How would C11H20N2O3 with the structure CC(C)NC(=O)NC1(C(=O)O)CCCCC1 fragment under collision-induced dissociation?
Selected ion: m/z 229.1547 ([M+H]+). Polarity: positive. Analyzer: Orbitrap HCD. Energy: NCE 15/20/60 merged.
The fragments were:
56.0492  4 | 79.0539  3 | 81.0695  21
98.0963  64 | 144.1019  100
